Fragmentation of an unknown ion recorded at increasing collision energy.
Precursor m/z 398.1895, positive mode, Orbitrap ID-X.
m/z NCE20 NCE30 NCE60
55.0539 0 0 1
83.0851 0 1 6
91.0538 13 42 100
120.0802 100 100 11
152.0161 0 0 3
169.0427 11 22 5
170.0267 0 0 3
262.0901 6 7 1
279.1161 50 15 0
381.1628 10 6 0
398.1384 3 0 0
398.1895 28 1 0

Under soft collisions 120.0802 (C8H10N+) leads; under hard collisions 91.0538 (C7H7+) leads.
adduct: [M+H]+
formula: C22H27N3O2S
smiles: NC(=O)c1c(NC(=O)C2CCCCC2)sc2c1CCN(Cc1ccccc1)C2
